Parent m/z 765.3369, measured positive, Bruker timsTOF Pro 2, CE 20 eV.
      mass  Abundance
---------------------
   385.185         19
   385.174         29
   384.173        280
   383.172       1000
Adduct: [2M+H]+
Formula: C20H22N4O4
